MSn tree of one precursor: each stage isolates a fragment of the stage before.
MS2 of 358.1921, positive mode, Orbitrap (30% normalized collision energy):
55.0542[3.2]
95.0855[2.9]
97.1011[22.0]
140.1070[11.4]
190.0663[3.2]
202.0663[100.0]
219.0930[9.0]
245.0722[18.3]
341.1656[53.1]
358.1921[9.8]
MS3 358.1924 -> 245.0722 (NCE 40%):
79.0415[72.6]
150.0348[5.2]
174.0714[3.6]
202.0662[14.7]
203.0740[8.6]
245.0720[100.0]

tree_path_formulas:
C20H25FN3O2+ -(C7H15N)-> C13H10FN2O2+
How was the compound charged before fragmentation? [M+H]+
What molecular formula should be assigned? C20H24FN3O2
Any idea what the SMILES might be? CC1(N)CCCCC1C(=O)NCc1ccc(Oc2cccnc2)c(F)c1
